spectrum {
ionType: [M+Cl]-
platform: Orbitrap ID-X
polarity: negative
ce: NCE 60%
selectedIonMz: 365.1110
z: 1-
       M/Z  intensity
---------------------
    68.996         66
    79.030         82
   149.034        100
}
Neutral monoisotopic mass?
330.1416
Precursor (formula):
C13H17ClF3N6O-
Fragmentation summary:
149.034 C5H4F3N2-; 79.030 C4H3N2-; 68.996 CF3-
m/z 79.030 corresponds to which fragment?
C4H3N2-
Loss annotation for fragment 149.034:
C8H13ClN4O
Formula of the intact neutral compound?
C13H17F3N6O
What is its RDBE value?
7
Substructures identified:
urea; pyrazole; trifluoromethyl
Q: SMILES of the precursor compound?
CCc1nn(C)cc1NC(=O)NCc1cc(C(F)(F)F)nn1C
